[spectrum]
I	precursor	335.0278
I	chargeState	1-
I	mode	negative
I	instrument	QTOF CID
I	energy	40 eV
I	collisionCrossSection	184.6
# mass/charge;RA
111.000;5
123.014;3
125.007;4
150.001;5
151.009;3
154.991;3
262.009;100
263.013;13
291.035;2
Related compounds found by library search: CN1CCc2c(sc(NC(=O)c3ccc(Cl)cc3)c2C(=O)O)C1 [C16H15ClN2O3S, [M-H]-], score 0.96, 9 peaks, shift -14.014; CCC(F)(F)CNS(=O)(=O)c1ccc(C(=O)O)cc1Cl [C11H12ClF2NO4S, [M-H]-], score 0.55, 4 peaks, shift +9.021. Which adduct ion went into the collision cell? [M-H]-. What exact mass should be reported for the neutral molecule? 336.0335. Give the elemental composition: C15H13ClN2O3S. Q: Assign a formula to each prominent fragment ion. 262.009 C13H9ClNOS-; 150.001 C7H4NOS-; 125.007 C6H5OS-; 111.000 C6H4Cl-. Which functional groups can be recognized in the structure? carboxylic acid; amide; secondary amine; benzene ring; thiophene; aryl chloride. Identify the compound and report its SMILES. O=C(Nc1sc2c(c1C(=O)O)CCNC2)c1ccc(Cl)cc1. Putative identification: 2-(4-chlorobenzamido)-4H,5H,6H,7H-thieno[2,3-c]pyridine-3-carboxylic acid.
